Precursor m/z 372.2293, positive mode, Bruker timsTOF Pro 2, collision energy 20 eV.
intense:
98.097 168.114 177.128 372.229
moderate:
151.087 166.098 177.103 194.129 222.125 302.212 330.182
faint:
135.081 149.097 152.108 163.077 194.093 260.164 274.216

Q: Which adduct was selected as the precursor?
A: [M+H]+
Q: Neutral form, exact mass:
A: 371.2209
Q: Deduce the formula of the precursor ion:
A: C21H30N3O3+
Q: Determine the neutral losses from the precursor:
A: C3H6 (propene) to 330.182
Q: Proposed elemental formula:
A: C21H29N3O3
Q: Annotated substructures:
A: amide; benzene ring
Q: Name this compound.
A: 2-[5-methyl-2-(propan-2-yl)phenoxy]-1-[2-(1,2,4-oxadiazol-3-yl)azepan-1-yl]propan-1-one
Q: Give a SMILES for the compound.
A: Cc1ccc(C(C)C)c(OC(C)C(=O)N2CCCCCC2c2ncon2)c1
